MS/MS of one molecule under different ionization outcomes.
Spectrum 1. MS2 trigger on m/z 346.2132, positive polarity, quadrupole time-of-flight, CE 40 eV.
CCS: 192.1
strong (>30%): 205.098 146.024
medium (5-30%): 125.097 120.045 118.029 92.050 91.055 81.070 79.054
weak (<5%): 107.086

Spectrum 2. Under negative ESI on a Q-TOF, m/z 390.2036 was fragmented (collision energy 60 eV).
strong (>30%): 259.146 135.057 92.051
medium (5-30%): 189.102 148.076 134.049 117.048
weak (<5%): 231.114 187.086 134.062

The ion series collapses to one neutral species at 345.2059 from 346.2132 as [M+H]+, 345.2054 from 390.2036 as [M+HCOO]-.
Candidate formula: C19H27N3O3. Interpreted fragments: from the [M+HCOO]- precursor, 259.146 C15H19N2O2-, 135.057 C7H7N2O-, 134.049 C7H6N2O-, 117.048 C7H5N2-, 92.051 C6H6N-. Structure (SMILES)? c1cc(NC(=O)NC(C)C)cc(C(=O)NC2(C)CCOC2C2CC2)c1. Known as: N-(2-cyclopropyl-3-methyloxolan-3-yl)-3-{[(propan-2-yl)carbamoyl]amino}benzamide.
